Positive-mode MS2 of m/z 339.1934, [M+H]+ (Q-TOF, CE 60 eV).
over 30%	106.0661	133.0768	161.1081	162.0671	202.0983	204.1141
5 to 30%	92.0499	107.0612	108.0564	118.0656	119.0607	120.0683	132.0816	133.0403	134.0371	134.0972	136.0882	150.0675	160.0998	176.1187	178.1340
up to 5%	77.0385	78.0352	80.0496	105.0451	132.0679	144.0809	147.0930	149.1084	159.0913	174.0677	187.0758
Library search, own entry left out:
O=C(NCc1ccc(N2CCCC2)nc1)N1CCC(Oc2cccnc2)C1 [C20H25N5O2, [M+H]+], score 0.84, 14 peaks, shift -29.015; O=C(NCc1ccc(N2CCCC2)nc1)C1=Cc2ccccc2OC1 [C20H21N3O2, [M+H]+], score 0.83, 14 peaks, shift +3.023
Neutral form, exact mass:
338.1855
State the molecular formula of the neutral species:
C18H22N6O
Which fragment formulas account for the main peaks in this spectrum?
162.0671 C8H8N3O+, 161.1081 C10H13N2+, 133.0768 C8H9N2+
How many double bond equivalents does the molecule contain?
11
Assigned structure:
O=C(NCc1ccc(N2CCCC2)nc1)Nc1cnc(C2CC2)nc1
